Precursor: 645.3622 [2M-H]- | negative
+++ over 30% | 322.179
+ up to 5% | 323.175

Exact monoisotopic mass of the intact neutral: 323.1845. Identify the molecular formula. C16H25N3O4. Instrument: Bruker timsTOF Pro 2. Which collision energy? 20 eV. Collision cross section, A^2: 258.7.
